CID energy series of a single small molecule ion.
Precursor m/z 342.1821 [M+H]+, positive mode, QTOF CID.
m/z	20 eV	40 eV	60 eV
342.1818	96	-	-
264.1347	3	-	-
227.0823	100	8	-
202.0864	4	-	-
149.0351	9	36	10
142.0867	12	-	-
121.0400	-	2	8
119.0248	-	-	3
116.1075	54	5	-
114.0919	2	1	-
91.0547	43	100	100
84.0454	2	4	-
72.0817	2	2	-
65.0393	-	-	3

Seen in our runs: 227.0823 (C13H11N2O2+) tops the low-energy scan, 91.0547 (C7H7+) tops the high-energy scan.
Product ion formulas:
227.0823 C13H11N2O2+; 149.0351 C7H5N2O2+; 142.0867 C7H12NO2+; 116.1075 C6H14NO+; 91.0547 C7H7+
Which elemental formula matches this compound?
C19H23N3O3
What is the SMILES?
CC1CN(C(=O)Nc2ccnc(OCc3ccccc3)c2)CCCO1
